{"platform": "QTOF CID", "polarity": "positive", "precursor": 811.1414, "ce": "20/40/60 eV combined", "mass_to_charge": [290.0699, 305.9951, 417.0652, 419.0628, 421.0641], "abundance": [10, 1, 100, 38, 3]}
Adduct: [2M+Na]+
Formula: C18H19ClN2O4S
Precursor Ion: C36H38Cl2N4NaO8S2+
Smiles: O=C(O)C1CCCN(C(=O)Cc2csc(COc3ccc(Cl)cc3)n2)C1
